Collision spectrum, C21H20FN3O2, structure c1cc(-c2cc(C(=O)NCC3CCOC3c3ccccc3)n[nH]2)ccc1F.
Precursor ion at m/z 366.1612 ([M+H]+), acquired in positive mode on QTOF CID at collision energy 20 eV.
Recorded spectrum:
(143.0860, 5%) | (189.0461, 79%) | (206.0730, 8%) | (207.0608, 4%) | (218.0729, 100%)
Collision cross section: 193.8
